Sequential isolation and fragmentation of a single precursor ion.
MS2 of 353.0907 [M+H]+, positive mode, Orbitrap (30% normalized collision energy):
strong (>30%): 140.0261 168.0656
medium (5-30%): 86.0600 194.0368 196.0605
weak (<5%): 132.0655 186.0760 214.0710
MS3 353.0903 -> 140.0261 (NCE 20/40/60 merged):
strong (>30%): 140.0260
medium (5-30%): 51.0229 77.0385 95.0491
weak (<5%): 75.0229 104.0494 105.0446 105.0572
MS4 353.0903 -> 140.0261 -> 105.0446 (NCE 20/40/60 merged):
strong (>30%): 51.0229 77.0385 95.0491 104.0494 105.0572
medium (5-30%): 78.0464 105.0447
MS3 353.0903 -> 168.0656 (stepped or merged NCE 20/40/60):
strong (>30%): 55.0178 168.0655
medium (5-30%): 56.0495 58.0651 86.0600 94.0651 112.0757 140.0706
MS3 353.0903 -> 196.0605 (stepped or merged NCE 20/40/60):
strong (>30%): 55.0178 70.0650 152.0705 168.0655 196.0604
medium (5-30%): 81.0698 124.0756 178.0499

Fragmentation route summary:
C16H18ClN2O5+ -(C9H11NO5)-> C7H7ClN+
C16H18ClN2O5+ -(C8H8ClNO2)-> C8H10NO3+
C16H18ClN2O5+ -(C7H8ClNO)-> C9H10NO4+
Q: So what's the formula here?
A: C16H17ClN2O5
Q: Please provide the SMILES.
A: C1C(=O)N(c2ccccc2Cl)CC1C(=O)NC1(C(=O)O)CCOC1
